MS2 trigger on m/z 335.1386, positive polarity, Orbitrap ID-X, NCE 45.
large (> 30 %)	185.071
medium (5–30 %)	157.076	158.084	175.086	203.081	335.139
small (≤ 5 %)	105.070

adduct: [M+H]+
precursor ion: C20H19N2O3+
formula: C20H18N2O3
rdbe: 13
smiles: Cc1ccc(C(=O)COC(=O)c2ccc3nc(C)c(C)nc3c2)cc1
name: 2-(4-methylphenyl)-2-oxoethyl 2,3-dimethyl-6-quinoxalinecarboxylate
